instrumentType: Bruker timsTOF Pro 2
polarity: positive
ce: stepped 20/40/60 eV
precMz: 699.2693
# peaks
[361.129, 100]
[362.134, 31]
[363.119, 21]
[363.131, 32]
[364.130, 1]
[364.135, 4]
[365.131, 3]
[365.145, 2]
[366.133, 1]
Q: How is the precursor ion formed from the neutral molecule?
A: [2M+Na]+
Q: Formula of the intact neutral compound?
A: C17H23ClN2O3
Q: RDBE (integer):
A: 7
